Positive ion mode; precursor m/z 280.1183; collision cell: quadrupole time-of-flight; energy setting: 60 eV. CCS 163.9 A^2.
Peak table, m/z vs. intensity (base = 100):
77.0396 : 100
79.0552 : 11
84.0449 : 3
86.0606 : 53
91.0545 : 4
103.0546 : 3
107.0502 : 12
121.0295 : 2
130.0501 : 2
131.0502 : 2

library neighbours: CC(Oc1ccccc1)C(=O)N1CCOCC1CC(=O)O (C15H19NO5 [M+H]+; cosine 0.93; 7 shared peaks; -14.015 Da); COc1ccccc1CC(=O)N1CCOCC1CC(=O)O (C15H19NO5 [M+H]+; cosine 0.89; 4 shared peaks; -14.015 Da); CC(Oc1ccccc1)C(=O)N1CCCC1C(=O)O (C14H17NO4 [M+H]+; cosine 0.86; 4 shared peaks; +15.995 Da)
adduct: [M+H]+
formula: C14H17NO5
fragments: 107.0502 C7H7O+; 86.0606 C4H8NO+; 77.0396 C6H5+
diagnostic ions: 77.0396 = phenyl
smiles: O=C(O)C1COCCN1C(=O)CCOc1ccccc1
name: 4-(3-phenoxypropanoyl)morpholine-3-carboxylic acid
